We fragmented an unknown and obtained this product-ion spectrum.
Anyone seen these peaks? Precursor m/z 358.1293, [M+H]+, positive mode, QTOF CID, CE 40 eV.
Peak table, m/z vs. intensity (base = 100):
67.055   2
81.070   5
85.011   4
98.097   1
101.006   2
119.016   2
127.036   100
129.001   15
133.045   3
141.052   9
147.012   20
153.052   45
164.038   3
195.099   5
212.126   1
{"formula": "C17H21F2NO3S", "smiles": "O=C(NCC1(c2c(F)cccc2F)CCCC1)C1CCS(=O)(=O)C1"}
